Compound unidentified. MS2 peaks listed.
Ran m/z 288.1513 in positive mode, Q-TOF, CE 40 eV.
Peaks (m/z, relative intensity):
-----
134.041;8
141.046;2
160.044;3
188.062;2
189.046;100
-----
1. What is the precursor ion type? [M+H]+
2. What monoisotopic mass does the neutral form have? 287.1434
3. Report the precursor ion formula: C16H19FN3O+
4. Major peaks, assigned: 189.046 C10H6FN2O+
5. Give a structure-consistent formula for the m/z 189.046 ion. C10H6FN2O+
6. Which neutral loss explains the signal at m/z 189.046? C6H13N
7. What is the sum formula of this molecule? C16H18FN3O
8. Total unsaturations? 9
9. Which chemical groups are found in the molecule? amide, benzene ring, pyrazole, aryl fluoride
10. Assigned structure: CCN(C(=O)c1ccn(-c2cccc(F)c2)n1)C1CCC1
11. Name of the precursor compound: N-cyclobutyl-N-ethyl-1-(3-fluorophenyl)-1H-pyrazole-3-carboxamide
